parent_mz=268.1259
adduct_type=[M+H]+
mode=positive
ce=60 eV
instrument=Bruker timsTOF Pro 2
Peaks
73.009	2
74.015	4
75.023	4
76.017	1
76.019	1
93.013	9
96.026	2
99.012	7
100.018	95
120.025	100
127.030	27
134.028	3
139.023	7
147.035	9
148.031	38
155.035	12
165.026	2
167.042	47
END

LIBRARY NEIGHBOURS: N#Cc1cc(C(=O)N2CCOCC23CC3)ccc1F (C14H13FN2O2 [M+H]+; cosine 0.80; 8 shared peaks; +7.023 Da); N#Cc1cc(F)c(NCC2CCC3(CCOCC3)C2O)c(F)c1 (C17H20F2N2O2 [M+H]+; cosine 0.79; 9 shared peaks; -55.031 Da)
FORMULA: C13H15F2N3O
FRAGMENTS: 167.042 C8H5F2N2+, 147.035 C8H4FN2+, 120.025 C7H3FN+, 100.018 C7H2N+, 93.013 C6H2F+
NAME: 3-[(4-cyano-2,6-difluorophenyl)amino]-N-propylpropanamide
SMILES: CCCNC(=O)CCNc1c(F)cc(C#N)cc1F
